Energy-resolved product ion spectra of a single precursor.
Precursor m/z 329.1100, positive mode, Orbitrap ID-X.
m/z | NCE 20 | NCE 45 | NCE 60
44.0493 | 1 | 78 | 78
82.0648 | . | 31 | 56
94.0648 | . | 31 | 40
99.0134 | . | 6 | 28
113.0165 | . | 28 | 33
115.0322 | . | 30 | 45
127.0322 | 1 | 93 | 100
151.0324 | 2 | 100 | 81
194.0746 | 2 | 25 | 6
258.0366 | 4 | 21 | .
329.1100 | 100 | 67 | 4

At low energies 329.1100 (C13H21N4O2S2+) dominates the spectrum; 127.0322 (C5H7N2S+) does so at high energies.
adduct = [M+H]+
fragments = 258.0366 C9H12N3O2S2+; 194.0746 C9H12N3S+; 151.0324 C7H7N2S+; 127.0322 C5H7N2S+; 115.0322 C4H7N2S+; 113.0165 C4H5N2S+; 99.0134 C4H5NS+; 94.0648 C6H8N+
formula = C13H20N4O2S2
smiles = C1CCN(S(=O)(=O)N2CC3CN(c4nccs4)CC3C2)C1
